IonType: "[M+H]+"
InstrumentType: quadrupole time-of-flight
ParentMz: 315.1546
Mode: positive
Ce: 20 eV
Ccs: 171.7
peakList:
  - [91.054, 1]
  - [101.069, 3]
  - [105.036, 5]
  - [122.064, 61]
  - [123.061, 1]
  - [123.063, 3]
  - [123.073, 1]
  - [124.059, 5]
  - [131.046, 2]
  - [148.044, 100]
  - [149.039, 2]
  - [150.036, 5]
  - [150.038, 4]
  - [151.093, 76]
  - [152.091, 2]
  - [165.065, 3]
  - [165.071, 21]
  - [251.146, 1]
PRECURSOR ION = C15H24FN2O2S+
FRAGMENTS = 165.071 C10H10FO+; 151.093 C10H12F+; 148.044 C5H10NO2S+; 122.064 C4H12NOS+; 105.036 C4H9OS+; 101.069 C4H9N2O+
FORMULA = C15H23FN2O2S
SMILES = Cc1cc(C(C)NC(=O)NC(C)CS(C)=O)cc(C)c1F
